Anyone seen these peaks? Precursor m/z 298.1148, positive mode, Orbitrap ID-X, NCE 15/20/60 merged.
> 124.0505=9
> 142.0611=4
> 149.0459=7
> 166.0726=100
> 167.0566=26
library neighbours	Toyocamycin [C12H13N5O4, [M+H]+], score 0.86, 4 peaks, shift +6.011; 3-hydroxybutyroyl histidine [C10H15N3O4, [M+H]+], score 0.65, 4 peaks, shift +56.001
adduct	[M]+
formula	C11H16N5O5+
fragments	166.0726 C6H8N5O+, 149.0459 C6H5N4O+
class	Nucleosides, nucleotides, and analogues / Purine nucleosides
groups	alcohol, imidazole, pyrimidine
smiles	Cn1c[n+](C2OC(CO)C(O)C2O)c2[nH]c(N)nc(=O)c21
name	2-amino-9-[(2R,3R,4S,5R)-3,4-dihydroxy-5-(hydroxymethyl)oxolan-2-yl]-7-methyl-6-oxo-1H-purin-7-ium-1-ide
